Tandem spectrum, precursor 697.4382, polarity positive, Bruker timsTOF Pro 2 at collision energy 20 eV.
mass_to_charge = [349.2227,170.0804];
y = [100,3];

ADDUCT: [2M+H]+
FORMULA: C18H28N4O3
FRAGMENTS: 349.2227 C18H29N4O3+
SMILES: C1COCCN1C(=O)CCC(=O)Nc1cc(CC2CCCCC2)n[nH]1
NAME: N-[3-(cyclohexylmethyl)-1H-pyrazol-5-yl]-4-(morpholin-4-yl)-4-oxobutanamide
